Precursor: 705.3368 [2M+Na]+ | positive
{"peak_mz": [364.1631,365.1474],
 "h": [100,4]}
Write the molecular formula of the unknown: C19H23N3O3. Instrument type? Bruker timsTOF Pro 2. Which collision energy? 60 eV. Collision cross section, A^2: 262.1.
